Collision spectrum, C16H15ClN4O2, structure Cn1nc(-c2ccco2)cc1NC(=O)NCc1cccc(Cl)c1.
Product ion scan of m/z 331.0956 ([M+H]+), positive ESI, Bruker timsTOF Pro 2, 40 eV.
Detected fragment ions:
92.050 13
95.061 4
105.045 6
106.053 4
107.061 6
109.076 7
119.061 60
121.040 15
134.036 3
134.048 5
134.072 3
135.056 9
135.079 3
136.088 39
149.060 9
160.052 3
161.059 5
162.067 83
164.083 69
190.062 100
